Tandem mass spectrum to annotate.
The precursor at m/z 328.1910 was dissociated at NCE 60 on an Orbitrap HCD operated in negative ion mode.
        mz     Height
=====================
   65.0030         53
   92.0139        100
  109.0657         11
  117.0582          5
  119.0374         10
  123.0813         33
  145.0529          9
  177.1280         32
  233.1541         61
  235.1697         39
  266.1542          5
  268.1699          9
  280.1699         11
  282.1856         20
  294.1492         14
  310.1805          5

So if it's [M-H]-, the molecule itself is 328.1910 + 1.0073 = 329.1983 Da.
A 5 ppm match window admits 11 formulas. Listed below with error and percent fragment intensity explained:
C15H28ClN5O +0.1 ppm, 86%
C14H28N5O2P +0.7 ppm, 88%
C13H24FN7O2 +2.2 ppm, 88%
C20H27NO3 -2.5 ppm, 97%
Taking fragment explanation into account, C20H27NO3 ranks highest (-2.5 ppm; RDBE 8).
What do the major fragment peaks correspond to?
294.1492 C19H20NO2-, loss of CH6O
282.1856 C19H24NO-, loss of CH2O2
280.1699 C19H22NO-, loss of CH4O2
235.1697 C15H23O2-, loss of C5H3NO
233.1541 C15H21O2-, loss of C5H5NO
177.1280 C12H17O-, loss of C8H9NO2
123.0813 C8H11O-, loss of C12H15NO2
92.0139 C5H2NO-, loss of C15H24O2
65.0030 C4HO-, loss of C16H25NO2
Interpreted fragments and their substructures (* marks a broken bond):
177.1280 *CCC1C(*)CCC2(C)C(O)CCC12
123.0813 *CCC1(C)C(*)CCC1O
Name: Trilostane; Formula: C20H27NO3; SMILES: CC12CCC3C(CCC45OC4C(O)=C(C#N)CC35C)C1CCC2O
What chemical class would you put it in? Estrane steroids
